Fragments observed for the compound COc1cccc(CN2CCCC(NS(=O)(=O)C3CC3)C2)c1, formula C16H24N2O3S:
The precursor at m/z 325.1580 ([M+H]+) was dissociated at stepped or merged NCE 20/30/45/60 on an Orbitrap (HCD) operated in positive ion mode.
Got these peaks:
  77.039	2
  84.081	4
  91.054	23
  95.049	3
  97.076	4
  121.065	100
  204.138	16
  325.158	76
